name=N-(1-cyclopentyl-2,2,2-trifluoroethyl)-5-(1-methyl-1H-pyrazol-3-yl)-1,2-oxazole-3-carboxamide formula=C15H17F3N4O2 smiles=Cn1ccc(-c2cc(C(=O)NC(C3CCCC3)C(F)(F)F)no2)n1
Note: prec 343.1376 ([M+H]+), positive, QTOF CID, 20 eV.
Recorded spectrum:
{"mass": [109.040,131.067,150.067,176.046,323.133,343.138],
 "height": [41,4,40,30,2,100],
 "label": ["","C7H9F2+","C7H8N3O+","C8H6N3O2+","C15H17F2N4O2+","C15H18F3N4O2+"]}
Collision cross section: 189.2
